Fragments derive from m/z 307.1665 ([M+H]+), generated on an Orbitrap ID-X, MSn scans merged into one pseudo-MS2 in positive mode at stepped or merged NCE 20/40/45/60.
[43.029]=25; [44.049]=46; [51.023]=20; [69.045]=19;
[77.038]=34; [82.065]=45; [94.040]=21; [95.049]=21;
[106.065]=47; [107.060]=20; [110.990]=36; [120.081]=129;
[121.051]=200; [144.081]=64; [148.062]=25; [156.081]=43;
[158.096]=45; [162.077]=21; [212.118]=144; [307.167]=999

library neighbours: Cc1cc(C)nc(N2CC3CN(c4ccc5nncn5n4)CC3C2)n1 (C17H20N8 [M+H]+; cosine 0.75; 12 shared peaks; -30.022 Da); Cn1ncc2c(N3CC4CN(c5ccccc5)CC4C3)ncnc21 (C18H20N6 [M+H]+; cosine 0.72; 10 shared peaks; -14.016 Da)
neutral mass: 306.1593
candidate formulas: C17H18N6 (-0.2 ppm), C15H27ClO4 (-1.8 ppm), C16H22N2O4 (+4.1 ppm), C16H22F4O (-4.8 ppm); 13 CHNOPSFCl formulas within 5 ppm
formula: C17H18N6
precursor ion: C17H19N6+
fragments: 144.081 C10H10N+; 121.051 C5H5N4+; 120.081 C8H10N+
groups: aniline nitrogen; benzene ring; pyrrolidine
smiles: c1ccc(N2CC3CN(c4ccc5nncn5n4)CC3C2)cc1
